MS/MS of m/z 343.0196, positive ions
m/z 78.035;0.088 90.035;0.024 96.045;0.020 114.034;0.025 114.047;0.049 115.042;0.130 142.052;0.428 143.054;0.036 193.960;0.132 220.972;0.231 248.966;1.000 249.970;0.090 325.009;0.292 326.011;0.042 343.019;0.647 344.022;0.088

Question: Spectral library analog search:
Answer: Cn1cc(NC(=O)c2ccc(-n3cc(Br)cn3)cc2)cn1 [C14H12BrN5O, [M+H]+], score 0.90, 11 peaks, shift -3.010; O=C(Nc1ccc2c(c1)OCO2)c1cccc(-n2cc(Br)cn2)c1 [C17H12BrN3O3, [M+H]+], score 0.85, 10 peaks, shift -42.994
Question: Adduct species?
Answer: [M+H]+
Question: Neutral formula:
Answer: C15H11BrN4O
Question: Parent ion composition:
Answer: C15H12BrN4O+
Question: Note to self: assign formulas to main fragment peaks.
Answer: 325.009 C15H10BrN4+, 248.966 C10H6BrN2O+, 220.972 C9H6BrN2+, 142.052 C9H6N2+, 78.035 C5H4N+
Question: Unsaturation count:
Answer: 12
Question: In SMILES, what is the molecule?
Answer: O=C(Nc1ccccn1)c1ccc(-n2cc(Br)cn2)cc1
Question: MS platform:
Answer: Bruker timsTOF Pro 2
Question: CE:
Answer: stepped 20/40/60 eV
Question: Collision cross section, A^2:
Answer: 174.9
